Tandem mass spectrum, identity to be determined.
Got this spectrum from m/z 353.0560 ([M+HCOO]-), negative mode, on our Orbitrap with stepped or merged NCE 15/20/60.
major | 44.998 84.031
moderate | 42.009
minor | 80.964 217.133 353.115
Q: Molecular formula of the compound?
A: C12H10ClFN6O
Q: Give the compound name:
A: N~1~-{[5-(3-chloro-4-fluorophenyl)furan-2-yl]methyl}-1H-tetrazole-1,5-diamine
Q: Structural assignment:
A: Nc1nnnn1NCc1ccc(-c2ccc(F)c(Cl)c2)o1
